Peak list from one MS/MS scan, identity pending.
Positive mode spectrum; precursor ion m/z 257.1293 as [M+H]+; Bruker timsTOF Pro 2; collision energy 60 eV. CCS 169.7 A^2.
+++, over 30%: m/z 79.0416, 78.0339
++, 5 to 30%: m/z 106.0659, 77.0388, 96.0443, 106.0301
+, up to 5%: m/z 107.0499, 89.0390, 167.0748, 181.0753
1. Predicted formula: C15H16N2O2
2. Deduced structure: c1cc(COCC)ccc1NC(=O)c1ccncc1
